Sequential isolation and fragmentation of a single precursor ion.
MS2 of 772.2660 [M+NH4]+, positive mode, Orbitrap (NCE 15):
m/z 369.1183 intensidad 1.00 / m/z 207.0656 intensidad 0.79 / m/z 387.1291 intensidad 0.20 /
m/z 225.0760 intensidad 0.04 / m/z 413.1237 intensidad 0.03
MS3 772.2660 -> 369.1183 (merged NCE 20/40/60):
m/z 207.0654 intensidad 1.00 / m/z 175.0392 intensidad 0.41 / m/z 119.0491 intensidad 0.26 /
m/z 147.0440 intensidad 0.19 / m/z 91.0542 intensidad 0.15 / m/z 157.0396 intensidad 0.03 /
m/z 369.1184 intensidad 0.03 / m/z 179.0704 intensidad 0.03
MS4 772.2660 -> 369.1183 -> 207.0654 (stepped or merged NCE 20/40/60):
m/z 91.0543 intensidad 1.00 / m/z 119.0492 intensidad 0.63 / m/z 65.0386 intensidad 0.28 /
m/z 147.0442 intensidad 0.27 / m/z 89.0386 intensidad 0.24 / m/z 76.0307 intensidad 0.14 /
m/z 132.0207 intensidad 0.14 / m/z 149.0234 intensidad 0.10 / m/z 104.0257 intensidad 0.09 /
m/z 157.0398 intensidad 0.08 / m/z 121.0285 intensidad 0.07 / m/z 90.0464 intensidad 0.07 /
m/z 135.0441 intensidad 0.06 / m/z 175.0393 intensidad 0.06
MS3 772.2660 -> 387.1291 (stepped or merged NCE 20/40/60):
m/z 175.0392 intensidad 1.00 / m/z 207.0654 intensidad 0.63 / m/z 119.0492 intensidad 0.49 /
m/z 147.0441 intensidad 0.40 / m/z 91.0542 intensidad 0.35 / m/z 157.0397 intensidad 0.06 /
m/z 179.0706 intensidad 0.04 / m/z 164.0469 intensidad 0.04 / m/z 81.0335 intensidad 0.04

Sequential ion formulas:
C34H46NO19+ -(C17H25NO10)-> C17H21O9+ -(C6H10O5)-> C11H11O4+
C34H46NO19+ -(C17H23NO9)-> C17H23O10+
Composition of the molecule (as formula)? C34H42O19
Class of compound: Cinnamic acids and derivatives / Hydroxycinnamic acids and derivatives
Give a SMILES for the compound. OC1C(CO)OC(CO)(OC2OC(COC(=O)C=Cc3cc(OC)c(O)c(OC)c3)C(O)C(O)C2O)C1OC(=O)C=Cc1cc(OC)c(O)c(OC)c1
What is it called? 3',6-Disinapoylsucrose
